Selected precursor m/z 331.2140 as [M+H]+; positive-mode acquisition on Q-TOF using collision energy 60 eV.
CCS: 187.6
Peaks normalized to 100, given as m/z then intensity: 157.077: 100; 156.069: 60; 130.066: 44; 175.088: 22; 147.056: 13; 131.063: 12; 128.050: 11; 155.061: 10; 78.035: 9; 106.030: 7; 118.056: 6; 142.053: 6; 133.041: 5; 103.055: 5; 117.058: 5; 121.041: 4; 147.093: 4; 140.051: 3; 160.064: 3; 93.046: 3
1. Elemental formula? C18H26N4O2
2. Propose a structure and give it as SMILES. O=C(NCCC(=O)N1CCCCC1)c1cccnc1N1CCCC1
